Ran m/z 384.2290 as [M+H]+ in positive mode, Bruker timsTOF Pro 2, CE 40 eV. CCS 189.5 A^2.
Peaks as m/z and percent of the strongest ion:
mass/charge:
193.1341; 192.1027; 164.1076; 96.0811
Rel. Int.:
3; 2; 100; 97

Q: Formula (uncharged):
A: C22H29N3O3
Q: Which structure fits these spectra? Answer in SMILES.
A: COc1ccccc1N1CCN(C(=O)C2C3CCC(C3)N2C(=O)C2CC2)CC1
